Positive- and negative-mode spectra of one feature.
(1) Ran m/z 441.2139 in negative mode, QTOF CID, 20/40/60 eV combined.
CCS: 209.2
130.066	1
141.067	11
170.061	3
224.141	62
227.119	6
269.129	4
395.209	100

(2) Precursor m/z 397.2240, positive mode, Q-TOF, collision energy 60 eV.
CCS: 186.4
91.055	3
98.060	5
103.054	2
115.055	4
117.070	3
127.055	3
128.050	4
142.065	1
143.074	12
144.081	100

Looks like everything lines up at 396.2157 from 441.2139 as [M+HCOO]-; 396.2167 from 397.2240 as [M+H]+ neutral.
FORMULA: C22H28N4O3
FRAGMENTS: from the [M+H]+ precursor, 144.081 C10H10N+, 143.074 C10H9N+, 128.050 C9H6N+, 115.055 C9H7+, 98.060 C5H8NO+
SMILES: Cc1cn(CC(=O)N(CCNC(=O)C2CCC(=O)N2C)C2CC2)c2ccccc12
